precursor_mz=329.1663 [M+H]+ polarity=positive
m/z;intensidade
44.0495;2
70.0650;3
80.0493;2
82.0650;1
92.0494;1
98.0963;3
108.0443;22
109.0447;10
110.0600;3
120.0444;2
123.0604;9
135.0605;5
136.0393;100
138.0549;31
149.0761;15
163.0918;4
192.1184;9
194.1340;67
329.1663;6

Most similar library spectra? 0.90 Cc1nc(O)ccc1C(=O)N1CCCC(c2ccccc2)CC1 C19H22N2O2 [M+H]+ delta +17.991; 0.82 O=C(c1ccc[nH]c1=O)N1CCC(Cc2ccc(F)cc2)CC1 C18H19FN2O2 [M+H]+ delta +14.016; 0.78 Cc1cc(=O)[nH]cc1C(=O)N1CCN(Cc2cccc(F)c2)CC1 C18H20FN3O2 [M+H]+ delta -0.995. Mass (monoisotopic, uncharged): 328.1587. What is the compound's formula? C19H21FN2O2. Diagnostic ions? 109.0447 = fluorobenzyl. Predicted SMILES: Cc1cc(=O)[nH]cc1C(=O)N1CCCC(c2ccc(F)cc2)CC1. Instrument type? Orbitrap ID-X. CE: NCE 45%.
